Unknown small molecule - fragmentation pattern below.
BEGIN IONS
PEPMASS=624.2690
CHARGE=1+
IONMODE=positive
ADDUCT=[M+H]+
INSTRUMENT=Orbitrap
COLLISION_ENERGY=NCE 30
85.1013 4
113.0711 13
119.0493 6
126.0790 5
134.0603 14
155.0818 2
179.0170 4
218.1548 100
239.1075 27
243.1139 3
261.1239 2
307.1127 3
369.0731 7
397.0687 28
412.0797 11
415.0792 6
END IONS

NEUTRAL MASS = 623.2600
PRECURSOR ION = C32H42N5O4S2+
FRAGMENTS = 218.1548 C14H20NO+; 134.0603 C8H8NO+; 126.0790 C6H10N2O+; 119.0493 C8H7O+; 113.0711 C5H9N2O+
FORMULA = C32H41N5O4S2
RDBE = 15
CLASS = Toluenes
GROUPS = amide, methoxy, secondary amine, benzene ring, piperazine, thiazole
SMILES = COc1cc(C)c(Sc2cnc(NC(=O)c3ccc(CNC(C)C(C)(C)C)cc3)s2)cc1C(=O)N1CCN(C(C)=O)CC1
